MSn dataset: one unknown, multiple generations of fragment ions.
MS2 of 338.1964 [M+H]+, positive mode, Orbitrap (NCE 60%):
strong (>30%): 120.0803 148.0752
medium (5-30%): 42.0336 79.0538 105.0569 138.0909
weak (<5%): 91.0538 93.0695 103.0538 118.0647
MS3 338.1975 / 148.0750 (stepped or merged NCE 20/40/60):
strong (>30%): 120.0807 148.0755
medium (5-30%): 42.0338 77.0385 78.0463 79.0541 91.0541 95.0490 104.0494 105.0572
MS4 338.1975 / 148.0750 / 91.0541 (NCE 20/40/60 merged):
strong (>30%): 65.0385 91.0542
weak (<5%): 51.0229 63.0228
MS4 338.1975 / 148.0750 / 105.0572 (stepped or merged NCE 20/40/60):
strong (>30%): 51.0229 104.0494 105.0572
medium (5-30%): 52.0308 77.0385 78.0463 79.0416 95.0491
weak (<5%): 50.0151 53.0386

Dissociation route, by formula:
C19H24N5O+, minus C10H14N4 gives C9H10NO+, minus C2H3NO gives C7H7+
C19H24N5O+, minus C10H14N4 gives C9H10NO+, minus C2H3O gives C7H7N+
1. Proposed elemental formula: C19H23N5O
2. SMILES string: CN(C)c1cccc(C(=O)N2CC3CN(c4ncccn4)CC3C2)c1
